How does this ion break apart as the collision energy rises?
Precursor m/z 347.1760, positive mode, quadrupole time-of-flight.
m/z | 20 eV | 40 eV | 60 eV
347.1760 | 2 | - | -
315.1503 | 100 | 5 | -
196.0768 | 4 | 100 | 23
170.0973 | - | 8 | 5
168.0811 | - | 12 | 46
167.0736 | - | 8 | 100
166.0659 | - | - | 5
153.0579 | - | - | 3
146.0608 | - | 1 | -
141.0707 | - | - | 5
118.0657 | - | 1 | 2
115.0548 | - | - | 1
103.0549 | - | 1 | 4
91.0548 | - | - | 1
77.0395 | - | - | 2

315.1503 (C21H19N2O+) is most intense at low collision energy but is overtaken by 167.0736 (C12H9N+) at high collision energy.
The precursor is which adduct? [M+H]+. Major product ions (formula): 315.1503 C21H19N2O+; 196.0768 C13H10NO+; 168.0811 C12H10N+; 167.0736 C12H9N+. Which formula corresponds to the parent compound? C22H22N2O2. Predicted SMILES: c1(-c2cccc(C(=O)Nc3cccc(C(C)OC)c3)c2C)ccccn1.
